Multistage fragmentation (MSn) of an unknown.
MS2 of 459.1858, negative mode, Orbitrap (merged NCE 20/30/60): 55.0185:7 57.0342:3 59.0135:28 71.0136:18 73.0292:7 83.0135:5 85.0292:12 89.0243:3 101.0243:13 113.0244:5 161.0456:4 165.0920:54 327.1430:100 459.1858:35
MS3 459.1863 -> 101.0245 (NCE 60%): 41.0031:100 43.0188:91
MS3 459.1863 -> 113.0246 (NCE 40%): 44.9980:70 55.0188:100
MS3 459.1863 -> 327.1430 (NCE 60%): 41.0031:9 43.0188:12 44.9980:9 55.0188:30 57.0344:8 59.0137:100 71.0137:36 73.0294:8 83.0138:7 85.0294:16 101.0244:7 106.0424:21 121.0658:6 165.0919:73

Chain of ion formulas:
C21H31O11- -(C17H26O8)-> C4H5O3-
C21H31O11- -(C16H26O8)-> C5H5O3-
C21H31O11- -(C5H8O4)-> C16H23O7-
1. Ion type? [M-H]-
2. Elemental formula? C21H32O11
3. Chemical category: Lipids and lipid-like molecules > Fatty Acyls > Fatty acyl glycosides
4. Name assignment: 6''-Arabinosylrhododendrin
5. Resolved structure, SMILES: CC(CCc1ccc(O)cc1)OC1OC(COC2OC(CO)C(O)C2O)C(O)C(O)C1O
6. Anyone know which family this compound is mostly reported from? Betulaceae
